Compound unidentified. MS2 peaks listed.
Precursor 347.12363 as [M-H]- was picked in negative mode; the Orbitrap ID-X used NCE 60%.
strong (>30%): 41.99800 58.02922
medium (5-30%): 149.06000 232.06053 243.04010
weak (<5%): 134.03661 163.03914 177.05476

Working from [M-H]-: M = 347.12363 + 1.0073 = 348.1309 Da.
Formula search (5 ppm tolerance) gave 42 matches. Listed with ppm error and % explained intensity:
C11H21N6O5P -0.6 ppm, 100%
C17H20N2O6 -3.5 ppm, 100%
C13H16N8O4 +4.2 ppm, 100%
Equally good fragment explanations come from C17H20N2O6 and C13H16N8O4. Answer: C17H20N2O6, with -3.5 ppm error and RDBE 9.
Here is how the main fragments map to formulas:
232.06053 C12H10NO4-, loss of C5H9NO2
177.05476 C10H9O3-, loss of C7H10N2O3
149.06000 C9H9O2-, loss of C8H10N2O4
58.02922 C2H4NO-, loss of C15H15NO5
41.99800 CNO-, loss of C16H19NO5; cyanate
Substructures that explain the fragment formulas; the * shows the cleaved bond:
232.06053 *C(=O)N(C(C)=O)C(*)c1ccc(OC)c(OC)c1
149.06000 *C(*)c1ccc(OC)c(OC)c1
58.02922 *N(*)C(C)=O
Answer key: methyl 3-acetyl-4-(3,4-dimethoxyphenyl)-6-methyl-2-oxo-1,2,3,4-tetrahydropyrimidine-5-carboxylate (C17H20N2O6); SMILES COC(=O)C1=C(C)NC(=O)N(C(C)=O)C1c1ccc(OC)c(OC)c1
